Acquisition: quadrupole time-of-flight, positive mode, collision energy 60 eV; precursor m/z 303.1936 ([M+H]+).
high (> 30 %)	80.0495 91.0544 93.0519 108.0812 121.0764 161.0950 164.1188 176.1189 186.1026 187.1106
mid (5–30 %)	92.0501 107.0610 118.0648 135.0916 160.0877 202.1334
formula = C15H22N6O
fragments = 176.1189 C10H14N3+; 121.0764 C7H9N2+; 80.0495 C5H6N+
smiles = C1(OC)CN(c2nc(CC)cc(CC)n2)CC1c1c[nH]nn1
